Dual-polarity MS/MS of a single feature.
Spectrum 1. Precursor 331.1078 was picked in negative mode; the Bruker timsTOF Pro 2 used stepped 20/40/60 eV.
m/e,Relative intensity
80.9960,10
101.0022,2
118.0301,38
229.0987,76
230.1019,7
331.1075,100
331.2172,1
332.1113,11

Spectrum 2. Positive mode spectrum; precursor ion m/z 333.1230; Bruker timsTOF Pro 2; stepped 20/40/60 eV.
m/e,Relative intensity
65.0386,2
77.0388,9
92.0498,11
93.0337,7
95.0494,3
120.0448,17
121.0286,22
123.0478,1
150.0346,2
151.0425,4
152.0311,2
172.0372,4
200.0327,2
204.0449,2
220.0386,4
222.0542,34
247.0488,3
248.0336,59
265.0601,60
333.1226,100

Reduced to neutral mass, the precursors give 332.1151 from 331.1078 as [M-H]-, 332.1157 from 333.1230 as [M+H]+.
Provide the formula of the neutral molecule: C15H16F4N2O2. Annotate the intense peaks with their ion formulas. from the [M-H]- precursor, 229.0987 C13H13N2O2-, 118.0301 C7H4NO-, 80.9960 C2F3-. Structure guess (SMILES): O=C(NC1CCCC1)c1ccc(NC(=O)C(F)C(F)(F)F)cc1.
